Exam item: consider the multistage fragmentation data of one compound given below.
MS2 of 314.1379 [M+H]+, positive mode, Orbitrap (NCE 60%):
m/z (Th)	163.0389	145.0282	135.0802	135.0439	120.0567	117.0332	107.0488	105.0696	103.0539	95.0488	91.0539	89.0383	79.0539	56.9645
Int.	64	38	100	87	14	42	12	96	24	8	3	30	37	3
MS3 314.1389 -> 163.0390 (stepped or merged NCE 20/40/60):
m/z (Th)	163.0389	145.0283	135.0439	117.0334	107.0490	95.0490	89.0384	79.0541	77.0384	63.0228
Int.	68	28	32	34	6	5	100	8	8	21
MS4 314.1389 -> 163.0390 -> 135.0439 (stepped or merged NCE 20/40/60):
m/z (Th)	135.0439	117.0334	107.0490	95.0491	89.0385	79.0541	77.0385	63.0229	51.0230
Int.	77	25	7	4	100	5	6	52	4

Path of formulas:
C18H20NO4+ -(C9H13NO)-> C9H7O3+ -(CO)-> C8H7O2+
Q: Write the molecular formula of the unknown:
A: C18H19NO4
Q: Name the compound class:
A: Phenols
Q: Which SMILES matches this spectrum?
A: COc1ccc(CCNC(=O)C=Cc2ccc(O)c(O)c2)cc1
Q: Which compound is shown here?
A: N-Caffeoyl O-methyltyramine
